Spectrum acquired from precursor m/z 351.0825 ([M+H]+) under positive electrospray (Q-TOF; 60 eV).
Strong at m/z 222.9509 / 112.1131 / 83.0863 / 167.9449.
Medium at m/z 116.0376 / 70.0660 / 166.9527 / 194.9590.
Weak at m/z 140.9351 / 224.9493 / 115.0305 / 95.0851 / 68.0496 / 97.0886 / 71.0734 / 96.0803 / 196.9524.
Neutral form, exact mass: 350.0742. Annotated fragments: 222.9509 C8H4BrN2O+; 116.0376 C7H4N2+; 112.1131 C7H14N+; 83.0863 C6H11+; 70.0660 C4H8N+. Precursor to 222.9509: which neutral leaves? C7H16N2. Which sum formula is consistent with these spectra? C15H19BrN4O. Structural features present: amide; secondary amine; benzene ring; piperidine; pyrazole; aryl bromide. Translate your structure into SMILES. CC1(C)CNCCC1NC(=O)c1n[nH]c2ccc(Br)cc12. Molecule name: 5-bromo-N-(3,3-dimethylpiperidin-4-yl)-1H-indazole-3-carboxamide.
